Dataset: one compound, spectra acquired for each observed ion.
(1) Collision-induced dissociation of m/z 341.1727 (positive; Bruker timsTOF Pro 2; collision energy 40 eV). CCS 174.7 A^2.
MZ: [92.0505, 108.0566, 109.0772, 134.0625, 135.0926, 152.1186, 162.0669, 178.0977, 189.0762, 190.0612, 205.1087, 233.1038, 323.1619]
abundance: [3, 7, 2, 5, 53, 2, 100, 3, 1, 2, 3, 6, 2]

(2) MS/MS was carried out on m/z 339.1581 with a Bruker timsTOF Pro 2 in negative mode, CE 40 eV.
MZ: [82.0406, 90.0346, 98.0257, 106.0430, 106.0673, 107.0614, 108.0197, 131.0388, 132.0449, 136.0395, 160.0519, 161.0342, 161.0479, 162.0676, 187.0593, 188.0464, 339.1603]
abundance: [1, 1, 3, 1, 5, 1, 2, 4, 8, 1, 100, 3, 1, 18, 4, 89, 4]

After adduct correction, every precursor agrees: 340.1654 from 341.1727 as [M+H]+; 340.1654 from 339.1581 as [M-H]-.
Question: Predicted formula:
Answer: C17H20N6O2
Question: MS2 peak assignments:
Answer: from the [M-H]- precursor, 188.0464 C9H6N3O2-, 162.0676 C8H8N3O-, 160.0519 C8H6N3O-, 106.0673 C7H8N-
Question: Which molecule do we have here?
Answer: 2-{5-methyl-7-oxo-4H,7H-pyrazolo[1,5-a]pyrimidin-6-yl}-N-{2-[(6-methylpyridin-2-yl)amino]ethyl}acetamide
Question: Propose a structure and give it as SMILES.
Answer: Cc1cccc(NCCNC(=O)Cc2c(C)[nH]c3ccnn3c2=O)n1
